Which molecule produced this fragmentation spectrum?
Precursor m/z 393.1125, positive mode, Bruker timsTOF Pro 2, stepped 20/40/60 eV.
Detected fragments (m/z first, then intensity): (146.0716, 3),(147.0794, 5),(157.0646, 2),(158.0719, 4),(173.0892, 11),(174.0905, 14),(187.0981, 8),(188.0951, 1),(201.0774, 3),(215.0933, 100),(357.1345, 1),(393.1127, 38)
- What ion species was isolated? [M+H]+
- Monoisotopic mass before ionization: 392.1040
- Deduce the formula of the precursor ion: C21H18ClN4O2+
- Give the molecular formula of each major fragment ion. 215.0933 C11H11N4O+; 201.0774 C10H9N4O+; 187.0981 C10H11N4+; 174.0905 C11H12NO+; 158.0719 C9H8N3+; 146.0716 C8H8N3+
- Which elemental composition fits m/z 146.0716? C8H8N3+
- what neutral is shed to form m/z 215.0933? C10H7ClO
- Deduce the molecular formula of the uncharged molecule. C21H17ClN4O2
- Calc. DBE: 15
- Functional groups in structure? amide, benzene ring, aryl chloride
- Report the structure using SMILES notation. Cn1cnnc1-c1cccc(NC(=O)COc2ccc(Cl)c3ccccc23)c1
